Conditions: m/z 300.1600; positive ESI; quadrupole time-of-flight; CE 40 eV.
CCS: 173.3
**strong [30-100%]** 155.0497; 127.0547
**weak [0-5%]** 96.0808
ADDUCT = [M+H]+
FORMULA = C18H21NO3
FRAGMENTS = 155.0497 C11H7O+; 127.0547 C10H7+
RDBE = 9
SMILES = c1(C(=O)N2CCC(O)(COC)CC2)ccc2ccccc2c1
